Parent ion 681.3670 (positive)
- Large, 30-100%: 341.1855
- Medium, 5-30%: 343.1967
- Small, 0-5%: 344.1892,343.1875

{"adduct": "[2M+H]+", "formula": "C20H24N2O3", "fragments": "341.1855 C20H25N2O3+", "instrument": "Bruker timsTOF Pro 2", "collision_energy": "20 eV", "ccs": "258.4"}
